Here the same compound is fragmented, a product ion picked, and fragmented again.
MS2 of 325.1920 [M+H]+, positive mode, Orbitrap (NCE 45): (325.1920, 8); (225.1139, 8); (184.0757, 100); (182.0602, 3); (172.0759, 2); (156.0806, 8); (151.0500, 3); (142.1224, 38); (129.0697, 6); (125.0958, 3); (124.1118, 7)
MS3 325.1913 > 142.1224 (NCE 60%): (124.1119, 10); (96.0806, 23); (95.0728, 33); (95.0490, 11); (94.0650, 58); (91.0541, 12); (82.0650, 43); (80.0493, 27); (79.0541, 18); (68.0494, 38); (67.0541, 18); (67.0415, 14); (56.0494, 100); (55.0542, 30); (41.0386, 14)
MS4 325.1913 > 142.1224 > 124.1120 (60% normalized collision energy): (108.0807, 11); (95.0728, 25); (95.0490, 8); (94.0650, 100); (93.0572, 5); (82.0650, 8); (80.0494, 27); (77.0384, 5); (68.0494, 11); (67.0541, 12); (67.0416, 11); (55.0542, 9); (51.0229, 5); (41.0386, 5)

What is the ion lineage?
C20H25N2O2+ -(C12H9NO)-> C8H16NO+ -(H2O)-> C8H14N+
What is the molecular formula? C20H24N2O2. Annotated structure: CCC1(CO)CCN(C(=O)c2cncc(-c3ccccc3)c2)CC1.
